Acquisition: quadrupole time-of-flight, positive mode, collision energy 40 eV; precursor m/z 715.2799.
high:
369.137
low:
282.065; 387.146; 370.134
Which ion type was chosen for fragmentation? [2M+Na]+. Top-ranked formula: C17H22N4O2S. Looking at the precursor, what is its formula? C34H44N8NaO4S2+.
